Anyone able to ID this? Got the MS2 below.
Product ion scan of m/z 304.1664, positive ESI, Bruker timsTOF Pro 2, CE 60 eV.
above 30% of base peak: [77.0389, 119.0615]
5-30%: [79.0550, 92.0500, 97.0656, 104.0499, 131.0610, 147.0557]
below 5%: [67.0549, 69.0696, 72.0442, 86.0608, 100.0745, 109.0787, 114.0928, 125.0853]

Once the [M+H]+ adduct is accounted for, M = 304.1664 - 1.0073 = 303.1591 Da.
Q: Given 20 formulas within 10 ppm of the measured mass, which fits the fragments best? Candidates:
C9H21N9OS +0.5 ppm, 93%
C16H21N3O3 +2.7 ppm, 99%
C10H22N7O2P +6.1 ppm, 93%
On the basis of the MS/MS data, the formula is C16H21N3O3 (+2.7 ppm; 8 rings and double bonds).
Observed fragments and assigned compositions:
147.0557 C8H7N2O+, loss of C8H15NO2
131.0610 C8H7N2+, loss of C8H15NO3
119.0615 C7H7N2+, loss of C9H15NO3
104.0499 C7H6N+, loss of C9H16N2O3
97.0656 C6H9O+, loss of C10H13N3O2
92.0500 C6H6N+, loss of C10H16N2O3
86.0608 C4H8NO+, loss of C12H14N2O2
79.0550 C6H7+, loss of C10H15N3O3
77.0389 C6H5+, loss of C10H17N3O3; phenyl
Candidate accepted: CN(Cc1nc(-c2ccccc2)no1)C1(CO)CCOCC1, C16H21N3O3.
